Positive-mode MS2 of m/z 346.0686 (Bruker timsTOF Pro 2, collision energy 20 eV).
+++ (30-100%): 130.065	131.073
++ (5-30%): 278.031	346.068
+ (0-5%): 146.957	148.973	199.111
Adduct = [M+H]+
Neutral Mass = 345.0606
Precursor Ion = C16H16N3O2S2+
Formula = C16H15N3O2S2
Smiles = O=S(=O)(c1cccs1)N1CC(n2cccn2)Cc2ccccc21
